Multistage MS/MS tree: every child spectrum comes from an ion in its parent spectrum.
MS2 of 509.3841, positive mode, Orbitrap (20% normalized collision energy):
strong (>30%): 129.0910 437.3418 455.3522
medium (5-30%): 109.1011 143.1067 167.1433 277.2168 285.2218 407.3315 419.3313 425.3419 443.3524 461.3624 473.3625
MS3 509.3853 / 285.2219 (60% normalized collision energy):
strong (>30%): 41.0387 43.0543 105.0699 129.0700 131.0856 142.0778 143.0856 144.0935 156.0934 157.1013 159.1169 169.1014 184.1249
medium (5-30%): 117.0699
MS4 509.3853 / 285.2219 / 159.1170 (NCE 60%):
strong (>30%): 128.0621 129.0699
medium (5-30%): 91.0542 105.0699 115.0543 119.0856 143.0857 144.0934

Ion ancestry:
C30H53O6+, minus C10H24O5 gives C20H29O+, minus C8H14O gives C12H15+
Q: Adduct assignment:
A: [M+H]+
Q: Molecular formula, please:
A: C30H52O6
Q: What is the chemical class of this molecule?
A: Prenol lipids / Triterpenoids
Q: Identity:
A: Fasciculol C
Q: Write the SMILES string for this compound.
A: CC(C)(O)C(O)CCC(CO)C1CCC2(C)C3=C(CC(O)C12C)C1(C)CC(O)C(O)C(C)(C)C1CC3
